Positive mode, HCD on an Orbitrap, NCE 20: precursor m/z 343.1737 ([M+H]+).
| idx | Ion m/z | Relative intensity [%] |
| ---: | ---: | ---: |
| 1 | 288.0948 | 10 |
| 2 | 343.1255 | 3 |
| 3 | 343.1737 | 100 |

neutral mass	342.1667
candidate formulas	C16H29F3S2 (+0.4 ppm), C16H21F3N4O (-0.9 ppm), C12H27ClN4O5 (-1.7 ppm); 24 CHNOPSFCl formulas within 5 ppm
formula	C16H21F3N4O
rdbe	7
smiles	CC(C)CNC(=O)c1cc2nc(C(C)(C)C)cc(C(F)(F)F)n2n1
